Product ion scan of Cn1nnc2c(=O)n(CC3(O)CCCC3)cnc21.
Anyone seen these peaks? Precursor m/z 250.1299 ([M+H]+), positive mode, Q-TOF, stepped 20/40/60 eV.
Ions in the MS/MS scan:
* 152.0573[100.0] <C5H6N5O+>
* 250.1305[90.6] <C11H16N5O2+>
* 81.0706[13.8] <C6H9+>
* 109.0277[7.9]
* 124.0510[6.1]
* 79.0547[5.8] <C6H7+>
* 232.1196[5.1] <C11H14N5O+>
* 81.0453[2.4]
Collision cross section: 154.2
